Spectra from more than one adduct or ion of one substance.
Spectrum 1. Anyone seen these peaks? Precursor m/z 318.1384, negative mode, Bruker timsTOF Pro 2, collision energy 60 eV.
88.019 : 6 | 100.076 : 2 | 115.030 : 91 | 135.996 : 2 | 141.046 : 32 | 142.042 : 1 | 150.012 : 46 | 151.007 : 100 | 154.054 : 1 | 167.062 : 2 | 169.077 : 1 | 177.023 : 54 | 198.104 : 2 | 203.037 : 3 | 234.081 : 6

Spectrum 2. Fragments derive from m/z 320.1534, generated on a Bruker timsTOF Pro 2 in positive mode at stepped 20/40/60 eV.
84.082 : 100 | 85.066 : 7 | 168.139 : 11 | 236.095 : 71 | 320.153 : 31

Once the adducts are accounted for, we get 319.1457 from 318.1384 as [M-H]-, 319.1461 from 320.1534 as [M+H]+.
Question: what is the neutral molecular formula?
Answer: C17H22ClN3O
Question: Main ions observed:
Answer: from the [M-H]- precursor, 177.023 C9H6ClN2-, 151.007 C7H4ClN2-, 150.012 C8H5ClN-, 141.046 C9H5N2-, 115.030 C7H3N2-
Question: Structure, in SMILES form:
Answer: CC(C)CC(=O)N1CCC(Nc2ccc(C#N)c(Cl)c2)CC1
